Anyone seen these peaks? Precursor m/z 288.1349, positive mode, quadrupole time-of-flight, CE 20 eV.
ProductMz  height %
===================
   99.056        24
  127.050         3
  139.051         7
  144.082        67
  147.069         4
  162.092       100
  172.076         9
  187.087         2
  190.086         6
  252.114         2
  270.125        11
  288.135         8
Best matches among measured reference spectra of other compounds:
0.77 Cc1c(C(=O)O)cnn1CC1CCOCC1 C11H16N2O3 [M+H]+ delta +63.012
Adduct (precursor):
[M+H]+
Determine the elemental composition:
C15H17N3O3
Main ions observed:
270.125 C15H16N3O2+, 172.076 C11H10NO+, 162.092 C10H12NO+, 144.082 C10H10N+, 99.056 C4H7N2O+
Proposed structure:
Cc1cc(NC(=O)CNc2cccc3c2CC(O)C3)no1
